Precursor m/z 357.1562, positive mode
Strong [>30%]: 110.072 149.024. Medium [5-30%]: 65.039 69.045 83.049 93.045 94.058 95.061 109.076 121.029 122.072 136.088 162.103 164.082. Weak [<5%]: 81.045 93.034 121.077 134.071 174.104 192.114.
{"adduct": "[M+H]+", "neutral_mass": "356.1485", "formula": "C18H20N4O4", "fragments": "149.024 C8H5O3+; 136.088 C7H10N3+; 110.072 C5H8N3+", "smiles": "Cc1nccc(NC2COCCC2NC(=O)c2cccc3c2OCO3)n1", "name": "N-[(3S,4S)-3-[(2-methylpyrimidin-4-yl)amino]oxan-4-yl]-1,3-dioxaindane-4-carboxamide", "instrument": "Bruker timsTOF Pro 2", "collision_energy": "60 eV", "ccs": "188.4"}
